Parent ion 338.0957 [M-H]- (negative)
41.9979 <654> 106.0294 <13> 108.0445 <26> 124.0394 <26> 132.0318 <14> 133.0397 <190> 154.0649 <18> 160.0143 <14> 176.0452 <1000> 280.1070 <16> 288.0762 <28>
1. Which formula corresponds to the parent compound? C18H17N3O2S
2. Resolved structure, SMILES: C(=O)(Nc1nc(-c2ccc(C)cc2)c(C)s1)c1ccc(=O)n(C)c1
3. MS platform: Orbitrap ID-X
4. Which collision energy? 60% (normalized)
